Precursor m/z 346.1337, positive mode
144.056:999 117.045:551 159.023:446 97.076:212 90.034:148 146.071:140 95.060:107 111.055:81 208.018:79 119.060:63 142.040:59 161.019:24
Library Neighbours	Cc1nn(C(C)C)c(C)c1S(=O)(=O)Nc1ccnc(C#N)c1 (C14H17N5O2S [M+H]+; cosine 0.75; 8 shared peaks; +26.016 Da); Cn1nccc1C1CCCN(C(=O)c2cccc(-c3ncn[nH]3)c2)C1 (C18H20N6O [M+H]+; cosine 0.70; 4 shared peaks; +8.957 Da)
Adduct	[M+H]+
Formula	C16H19N5O2S
Smiles	Cc1nn(C(C)C)c(C)c1S(=O)(=O)Nc1ccnc2cccnc12
Instrument	Bruker timsTOF Pro 2
Collision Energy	60 eV
Ccs	184.1
